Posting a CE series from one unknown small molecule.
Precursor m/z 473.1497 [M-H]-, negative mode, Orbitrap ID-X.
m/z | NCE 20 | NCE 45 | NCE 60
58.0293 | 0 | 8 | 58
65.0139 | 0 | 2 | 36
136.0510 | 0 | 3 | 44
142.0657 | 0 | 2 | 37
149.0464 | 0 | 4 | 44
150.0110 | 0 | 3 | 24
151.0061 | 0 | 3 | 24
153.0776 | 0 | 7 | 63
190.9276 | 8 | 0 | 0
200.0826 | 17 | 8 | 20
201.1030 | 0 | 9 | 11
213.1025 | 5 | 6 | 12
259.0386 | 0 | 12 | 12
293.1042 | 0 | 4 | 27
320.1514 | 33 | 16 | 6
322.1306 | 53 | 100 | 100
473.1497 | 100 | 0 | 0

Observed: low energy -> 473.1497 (C25H22ClN6O2-) base peak; high energy -> 322.1306 (C17H16N5O2-) base peak.
1. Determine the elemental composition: C25H23ClN6O2
2. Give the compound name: 4-[7-(4-CHLOROPHENYL)-8-OXO-7H,8H-[1,2,4]TRIAZOLO[4,3-A]PYRAZIN-3-YL]-N-[2-(1H-INDOL-3-YL)ETHYL]BUTANAMIDE
3. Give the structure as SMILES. C(=O)(CCCc1nnc2c(=O)n(-c3ccc(Cl)cc3)ccn12)NCCc1c[nH]c2ccccc12
